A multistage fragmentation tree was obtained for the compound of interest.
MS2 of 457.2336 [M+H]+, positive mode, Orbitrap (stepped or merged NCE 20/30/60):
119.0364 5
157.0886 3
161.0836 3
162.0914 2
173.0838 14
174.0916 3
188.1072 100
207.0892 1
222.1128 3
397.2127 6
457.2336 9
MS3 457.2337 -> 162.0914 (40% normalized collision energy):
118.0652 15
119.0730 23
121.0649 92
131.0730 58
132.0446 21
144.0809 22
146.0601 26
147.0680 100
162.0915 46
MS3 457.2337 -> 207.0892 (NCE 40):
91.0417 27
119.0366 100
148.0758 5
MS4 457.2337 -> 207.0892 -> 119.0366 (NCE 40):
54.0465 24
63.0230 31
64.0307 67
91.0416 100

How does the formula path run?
C25H33N2O6+ -(C15H21NO5)-> C10H12NO+
C25H33N2O6+ -(C14H20NO3)-> C11H13NO3+ -(C4H8O2)-> C7H5NO+
{"formula": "C25H32N2O6", "class": "Plumeran-type alkaloids", "name": "Vindoline", "smiles": "CCC12C=CCN3CCC4(c5ccc(OC)cc5N(C)C4C(O)(C(=O)OC)C1OC(C)=O)C32"}
